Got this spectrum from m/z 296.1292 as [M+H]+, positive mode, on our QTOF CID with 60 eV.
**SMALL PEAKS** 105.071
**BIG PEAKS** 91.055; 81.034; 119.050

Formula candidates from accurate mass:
C18H17NO3 (+3.7 ppm), C9H22N5O2PS (-4.3 ppm), C11H14FN7O2 (+8.9 ppm); 26 CHNOPSFCl formulas within 10 ppm
Formula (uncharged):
C18H17NO3
Top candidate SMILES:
Cc1ccc(C(=O)N(Cc2ccco2)Cc2ccco2)cc1
